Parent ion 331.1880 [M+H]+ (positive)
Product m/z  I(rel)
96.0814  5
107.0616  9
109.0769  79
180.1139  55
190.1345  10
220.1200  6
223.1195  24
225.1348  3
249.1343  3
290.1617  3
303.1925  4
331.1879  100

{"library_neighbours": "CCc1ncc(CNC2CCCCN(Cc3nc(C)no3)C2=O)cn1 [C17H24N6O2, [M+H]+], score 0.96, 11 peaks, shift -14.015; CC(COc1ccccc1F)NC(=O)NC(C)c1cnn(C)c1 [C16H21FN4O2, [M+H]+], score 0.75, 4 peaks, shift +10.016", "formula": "C16H22N6O2", "smiles": "Cc1ncc(CNC2CCCCN(Cc3nc(C)no3)C2=O)cn1", "instrument": "Bruker timsTOF Pro 2", "collision_energy": "20 eV", "ccs": "171.1"}
